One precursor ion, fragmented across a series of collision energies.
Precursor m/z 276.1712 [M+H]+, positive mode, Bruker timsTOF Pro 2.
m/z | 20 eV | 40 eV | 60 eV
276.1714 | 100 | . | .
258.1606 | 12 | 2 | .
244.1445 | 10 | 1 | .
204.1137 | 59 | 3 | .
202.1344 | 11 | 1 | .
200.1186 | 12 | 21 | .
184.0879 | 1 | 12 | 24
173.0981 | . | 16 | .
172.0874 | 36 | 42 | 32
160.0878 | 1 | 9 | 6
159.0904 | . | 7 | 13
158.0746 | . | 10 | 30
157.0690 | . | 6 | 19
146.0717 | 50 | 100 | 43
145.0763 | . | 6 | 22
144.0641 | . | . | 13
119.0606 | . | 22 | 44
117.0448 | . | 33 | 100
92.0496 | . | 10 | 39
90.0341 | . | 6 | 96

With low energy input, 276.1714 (C15H22N3O2+) is the prominent product ion; with high energy input, 117.0448 (C7H5N2+) is.
{"fragments": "258.1606 C15H20N3O+; 244.1445 C14H18N3O+; 204.1137 C11H14N3O+; 202.1344 C12H16N3+; 200.1186 C12H14N3+; 184.0879 C11H10N3+; 172.0874 C10H10N3+; 159.0904 C10H11N2+", "formula": "C15H21N3O2", "smiles": "COCC1CN(c2nc(C)ccc2C#N)CC(C)(C)O1"}
